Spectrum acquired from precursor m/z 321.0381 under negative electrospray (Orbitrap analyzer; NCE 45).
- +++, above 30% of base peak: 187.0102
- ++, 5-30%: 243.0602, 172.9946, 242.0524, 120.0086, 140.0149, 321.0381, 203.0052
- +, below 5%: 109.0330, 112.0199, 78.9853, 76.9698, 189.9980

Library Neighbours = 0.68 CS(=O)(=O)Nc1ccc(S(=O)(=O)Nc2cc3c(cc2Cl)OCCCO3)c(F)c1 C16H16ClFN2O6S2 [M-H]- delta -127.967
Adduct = [M-H]-
Candidate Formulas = C8H20Cl2N4OS2 (-0.6 ppm), C11H15FN2O4S2 (-1.1 ppm), C17H10F4S (+4.5 ppm); 52 CHNOPSFCl formulas within 5 ppm
Formula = C11H15FN2O4S2
Fragments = 243.0602 C10H12FN2O2S-; 242.0524 C10H11FN2O2S-
Smiles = CS(=O)(=O)Nc1ccc(S(=O)(=O)N2CCCC2)c(F)c1
